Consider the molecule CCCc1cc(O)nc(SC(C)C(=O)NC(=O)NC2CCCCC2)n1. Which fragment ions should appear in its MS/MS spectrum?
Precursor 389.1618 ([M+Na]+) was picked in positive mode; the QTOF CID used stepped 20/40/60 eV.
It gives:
#m/z	int
138.0918	50
225.0707	59
247.0511	999
249.0482	62
264.0782	89
290.0573	177
389.1613	433
